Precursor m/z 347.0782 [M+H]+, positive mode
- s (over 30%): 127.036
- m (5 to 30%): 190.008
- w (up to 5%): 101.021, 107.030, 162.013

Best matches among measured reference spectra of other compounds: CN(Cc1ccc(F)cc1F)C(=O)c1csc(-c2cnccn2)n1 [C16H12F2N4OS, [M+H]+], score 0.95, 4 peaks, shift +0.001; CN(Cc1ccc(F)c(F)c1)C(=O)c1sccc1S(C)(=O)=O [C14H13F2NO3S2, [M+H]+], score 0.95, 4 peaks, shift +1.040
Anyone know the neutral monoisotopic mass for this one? 346.0700
Candidate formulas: C10H11F5N4O4 (+2.5 ppm), C16H12F2N4OS (+2.7 ppm), C17H15ClN2O4 (-3.2 ppm), C10H20ClN2O7P (+3.6 ppm); 112 CHNOPSFCl formulas within 10 ppm
Which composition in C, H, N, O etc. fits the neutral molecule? C16H12F2N4OS
Which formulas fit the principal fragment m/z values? 127.036 C7H5F2+
What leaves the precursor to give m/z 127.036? C9H8N4OS
Identify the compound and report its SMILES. CN(Cc1ccc(F)c(F)c1)C(=O)c1csc(-c2cnccn2)n1
Which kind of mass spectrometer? Bruker timsTOF Pro 2
Collision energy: 40 eV
CCS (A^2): 177.5
